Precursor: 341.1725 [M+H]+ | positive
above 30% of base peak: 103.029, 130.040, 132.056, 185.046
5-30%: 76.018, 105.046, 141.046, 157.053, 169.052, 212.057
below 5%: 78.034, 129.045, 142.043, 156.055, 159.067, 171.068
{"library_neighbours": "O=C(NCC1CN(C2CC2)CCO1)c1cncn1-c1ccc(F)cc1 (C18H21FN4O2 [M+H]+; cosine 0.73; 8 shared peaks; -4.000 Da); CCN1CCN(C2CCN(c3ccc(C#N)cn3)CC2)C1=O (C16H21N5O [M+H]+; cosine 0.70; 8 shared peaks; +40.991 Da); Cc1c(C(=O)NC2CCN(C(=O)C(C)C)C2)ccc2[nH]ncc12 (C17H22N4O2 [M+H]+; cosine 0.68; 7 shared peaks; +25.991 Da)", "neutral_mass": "340.1648", "formula": "C17H20N6O2", "groups": "alcohol, nitrile, urea, pyridine, pyrazole", "smiles": "N#Cc1cccnc1-n1cc(NC(=O)N(CCCO)C2CCC2)cn1", "instrument": "Bruker timsTOF Pro 2", "collision_energy": "60 eV", "ccs": "185.7"}
